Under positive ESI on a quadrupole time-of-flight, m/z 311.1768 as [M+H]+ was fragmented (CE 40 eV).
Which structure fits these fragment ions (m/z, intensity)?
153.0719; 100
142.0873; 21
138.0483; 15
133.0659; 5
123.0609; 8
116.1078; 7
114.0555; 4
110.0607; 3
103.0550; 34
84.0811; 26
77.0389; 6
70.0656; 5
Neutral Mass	310.1693
Precursor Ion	C16H24FN2O3+
Fragments	153.0719 C9H10FO+; 142.0873 C7H12NO2+; 84.0811 C5H10N+
Diagnostic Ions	84.0811 = tetrahydropyridinium (piperidine type), 77.0389 = phenyl
Formula	C16H23FN2O3
Rdbe	6
Groups	methoxy, urea, benzene ring, piperidine, aryl fluoride
Smiles	COc1cccc(F)c1C(C)NC(=O)N1CCC(OC)CC1
